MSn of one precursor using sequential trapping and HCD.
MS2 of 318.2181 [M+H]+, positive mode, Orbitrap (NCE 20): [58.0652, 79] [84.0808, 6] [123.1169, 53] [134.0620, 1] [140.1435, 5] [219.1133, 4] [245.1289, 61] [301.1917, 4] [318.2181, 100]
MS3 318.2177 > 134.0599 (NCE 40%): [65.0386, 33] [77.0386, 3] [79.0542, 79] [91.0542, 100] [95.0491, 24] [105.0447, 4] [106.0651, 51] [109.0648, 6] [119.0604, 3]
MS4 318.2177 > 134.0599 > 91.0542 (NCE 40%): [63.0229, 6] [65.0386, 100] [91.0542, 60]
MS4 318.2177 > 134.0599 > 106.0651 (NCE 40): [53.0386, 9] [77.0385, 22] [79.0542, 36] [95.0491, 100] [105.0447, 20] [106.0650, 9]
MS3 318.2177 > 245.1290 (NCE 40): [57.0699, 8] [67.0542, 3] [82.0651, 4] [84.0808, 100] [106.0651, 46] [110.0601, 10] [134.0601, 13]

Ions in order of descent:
C18H28N3O2+ -(C10H20N2O)-> C8H8NO+ -(CHNO)-> C7H7+
C18H28N3O2+ -(C10H20N2O)-> C8H8NO+ -(CO)-> C7H8N+
C18H28N3O2+ -(C4H11N)-> C14H17N2O2+
Formula: C18H27N3O2. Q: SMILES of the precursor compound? Cc1ccc(NC(=O)C(=O)NC2CC(C)(C)NC(C)(C)C2)cc1.
